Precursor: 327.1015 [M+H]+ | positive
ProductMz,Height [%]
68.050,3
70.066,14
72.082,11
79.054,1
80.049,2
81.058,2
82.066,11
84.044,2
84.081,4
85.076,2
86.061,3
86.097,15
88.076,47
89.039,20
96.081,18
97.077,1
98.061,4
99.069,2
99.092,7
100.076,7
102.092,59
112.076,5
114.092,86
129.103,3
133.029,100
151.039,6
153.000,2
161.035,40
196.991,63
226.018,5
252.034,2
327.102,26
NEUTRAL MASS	326.0936
FORMULA	C14H18N2O5S
FRAGMENTS	196.991 C8H5O4S+; 133.029 C8H5O2+; 114.092 C6H12NO+; 102.092 C5H12NO+; 88.076 C4H10NO+
RDBE	7
SMILES	CN1CCOC(CNS(=O)(=O)c2ccc3c(c2)C(=O)OC3)C1
NAME	N-[(4-methylmorpholin-2-yl)methyl]-3-oxo-1,3-dihydro-2-benzofuran-5-sulfonamide
INSTRUMENT	Bruker timsTOF Pro 2
COLLISION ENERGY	40 eV
CCS	167.7
